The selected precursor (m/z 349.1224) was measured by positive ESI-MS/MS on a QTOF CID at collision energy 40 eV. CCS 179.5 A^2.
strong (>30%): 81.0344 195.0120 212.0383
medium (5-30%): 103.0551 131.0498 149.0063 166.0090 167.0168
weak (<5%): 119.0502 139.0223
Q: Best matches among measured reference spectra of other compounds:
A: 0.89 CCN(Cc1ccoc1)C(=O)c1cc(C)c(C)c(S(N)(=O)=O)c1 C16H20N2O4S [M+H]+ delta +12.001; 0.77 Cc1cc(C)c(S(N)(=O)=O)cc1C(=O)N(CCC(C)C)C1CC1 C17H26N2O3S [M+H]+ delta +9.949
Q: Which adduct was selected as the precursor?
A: [M+H]+
Q: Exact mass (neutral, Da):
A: 348.1144
Q: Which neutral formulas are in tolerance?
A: C17H20N2O4S (+2.1 ppm), C16H22ClFO5 (+3.3 ppm), C19H18F2O4 (-6.3 ppm); 93 CHNOPSFCl formulas within 10 ppm
Q: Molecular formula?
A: C17H20N2O4S
Q: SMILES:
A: Cc1cc(C)c(S(N)(=O)=O)cc1C(=O)N(Cc1ccco1)C1CC1
